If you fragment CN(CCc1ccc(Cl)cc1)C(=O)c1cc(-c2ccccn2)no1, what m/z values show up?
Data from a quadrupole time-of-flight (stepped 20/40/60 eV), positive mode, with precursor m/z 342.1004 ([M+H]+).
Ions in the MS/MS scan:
[77.0393, 11][C6H5+] [78.0346, 7][C5H4N+] [103.0546, 44][C8H7+] [117.0453, 6][C7H5N2+] [139.0314, 51][C8H8Cl+] [145.0401, 7][C8H5N2O+] [342.1012, 100][C18H17ClN3O2+]
Collision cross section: 172.7
